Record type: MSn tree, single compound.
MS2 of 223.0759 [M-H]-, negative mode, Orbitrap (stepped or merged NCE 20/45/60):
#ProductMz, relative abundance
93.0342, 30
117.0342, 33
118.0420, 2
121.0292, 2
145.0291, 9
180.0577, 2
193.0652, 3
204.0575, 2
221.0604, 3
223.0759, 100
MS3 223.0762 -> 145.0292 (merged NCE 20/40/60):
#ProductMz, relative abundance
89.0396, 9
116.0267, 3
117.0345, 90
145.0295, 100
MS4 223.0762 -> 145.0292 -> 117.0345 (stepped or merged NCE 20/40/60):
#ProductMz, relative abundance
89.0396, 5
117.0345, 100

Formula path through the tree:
C15H11O2- -(C6H6)-> C9H5O2- -(CO)-> C8H5O-
{"formula": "C15H12O2", "name": "4-Hydroxychalcone", "smiles": "c1cc(O)ccc1C=CC(=O)c1ccccc1"}
